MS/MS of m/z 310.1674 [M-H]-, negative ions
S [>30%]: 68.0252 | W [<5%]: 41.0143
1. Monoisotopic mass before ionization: 311.1746
2. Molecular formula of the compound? C17H21N5O
3. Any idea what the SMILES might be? CC(C)C(Cn1ccnn1)NC(=O)Cn1ccc2ccccc21
4. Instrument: Orbitrap ID-X
5. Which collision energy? 60% (normalized)
